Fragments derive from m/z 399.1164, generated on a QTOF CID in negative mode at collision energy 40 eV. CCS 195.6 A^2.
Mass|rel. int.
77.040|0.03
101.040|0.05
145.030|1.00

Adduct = [M-H]-
Neutral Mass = 400.1235
Candidate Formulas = C21H18F2N2O4 (+0.5 ppm), C16H30ClO5PS (-0.8 ppm), C19H26ClFN2S2 (+6.7 ppm), C15H25FO9S (+8.4 ppm); 175 CHNOPSFCl formulas within 10 ppm
Formula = C21H18F2N2O4
Fragments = 145.030 C9H5O2-, 101.040 C8H5-, 77.040 C6H5-
Smiles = O=C(NC1CCN(c2ccccc2OC(F)F)C1)c1cc(=O)c2ccccc2o1
